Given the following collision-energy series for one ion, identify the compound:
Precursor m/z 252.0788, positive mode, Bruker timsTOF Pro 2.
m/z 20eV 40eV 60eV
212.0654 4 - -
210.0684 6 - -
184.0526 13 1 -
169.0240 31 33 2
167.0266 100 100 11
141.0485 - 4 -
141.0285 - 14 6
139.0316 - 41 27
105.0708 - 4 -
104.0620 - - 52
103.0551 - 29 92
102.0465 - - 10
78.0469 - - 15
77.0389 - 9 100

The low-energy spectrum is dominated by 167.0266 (C9H8ClO+), the high-energy spectrum by 77.0389 (C6H5+).
ADDUCT	[M+H-CH3OH]+
FRAGMENTS	184.0526 C9H11ClNO+, 167.0266 C9H8ClO+, 139.0316 C8H8Cl+, 104.0620 C8H8+, 103.0551 C8H7+, 77.0389 C6H5+
FORMULA	C14H18ClNO3
SMILES	COC(=O)CC(C)NC(=O)c1cc(C)c(C)cc1Cl
